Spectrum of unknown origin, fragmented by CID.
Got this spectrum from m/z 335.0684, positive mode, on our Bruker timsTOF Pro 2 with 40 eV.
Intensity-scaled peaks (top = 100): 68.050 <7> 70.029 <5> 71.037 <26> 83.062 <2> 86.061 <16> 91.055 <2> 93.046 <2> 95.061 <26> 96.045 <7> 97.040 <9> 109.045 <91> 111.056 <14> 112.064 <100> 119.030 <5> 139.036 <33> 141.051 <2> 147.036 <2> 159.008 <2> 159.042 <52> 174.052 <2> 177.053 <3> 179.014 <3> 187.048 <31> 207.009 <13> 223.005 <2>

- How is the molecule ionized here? [M+H]+
- Anyone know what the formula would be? C13H13F3N2O3S
- Give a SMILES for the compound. Cc1noc(NS(=O)(=O)c2ccc(CC(F)(F)F)cc2)c1C
